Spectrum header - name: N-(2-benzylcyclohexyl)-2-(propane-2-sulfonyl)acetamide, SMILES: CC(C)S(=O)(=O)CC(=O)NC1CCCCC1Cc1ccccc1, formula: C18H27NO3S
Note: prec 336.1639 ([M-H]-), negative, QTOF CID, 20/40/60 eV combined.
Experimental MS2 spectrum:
336.164 -> 100.0 [C18H26NO3S-]
78.987 -> 61.9 [CH3O2S-]
121.033 -> 53.1 [C4H9O2S-]
230.155 -> 24.1 [C15H20NO-]
63.963 -> 14.2 [O2S-]
294.117 -> 2.5 [C15H20NO3S-]
77.979 -> 2.4 [CH2O2S-]
